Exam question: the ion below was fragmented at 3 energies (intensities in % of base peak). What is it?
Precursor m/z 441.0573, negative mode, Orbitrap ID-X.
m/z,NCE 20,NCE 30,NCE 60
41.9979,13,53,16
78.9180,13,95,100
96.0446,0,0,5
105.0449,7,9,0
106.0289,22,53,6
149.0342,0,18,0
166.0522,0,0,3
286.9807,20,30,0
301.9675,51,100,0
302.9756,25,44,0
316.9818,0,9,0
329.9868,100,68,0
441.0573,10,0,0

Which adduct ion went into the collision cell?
[M-H]-
Annotate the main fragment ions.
329.9868 C14H9BrN3O2-, 149.0342 C7H5N2O2-, 106.0289 C6H4NO-, 41.9979 CNO-
Suggest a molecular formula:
C20H19BrN4O3
Inferred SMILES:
O=C(Cn1cc(-c2nc(-c3cccc(Br)c3)no2)ccc1=O)NC1CCCC1
